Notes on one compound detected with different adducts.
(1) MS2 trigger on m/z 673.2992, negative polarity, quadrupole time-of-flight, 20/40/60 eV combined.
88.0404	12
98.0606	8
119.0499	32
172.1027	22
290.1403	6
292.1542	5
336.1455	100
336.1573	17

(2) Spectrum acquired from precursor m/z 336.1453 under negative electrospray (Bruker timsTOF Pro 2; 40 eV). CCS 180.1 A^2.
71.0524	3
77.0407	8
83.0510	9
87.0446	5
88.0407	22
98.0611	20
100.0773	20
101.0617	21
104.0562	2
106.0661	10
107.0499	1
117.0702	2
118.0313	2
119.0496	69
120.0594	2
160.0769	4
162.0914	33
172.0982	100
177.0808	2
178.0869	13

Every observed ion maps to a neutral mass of 337.1532 from 673.2992 as [2M-H]-, 337.1526 from 336.1453 as [M-H]-.
- What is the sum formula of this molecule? C17H23NO6
- Give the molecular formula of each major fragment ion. from the [M-H]- precursor, 172.0982 C8H14NO3-, 162.0914 C10H12NO-, 119.0496 C8H7O-, 101.0617 C5H9O2-, 88.0407 C3H6NO2-
- SMILES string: COc1ccc(CNC(=O)C(C)OCC2CCCO2)cc1C(=O)O
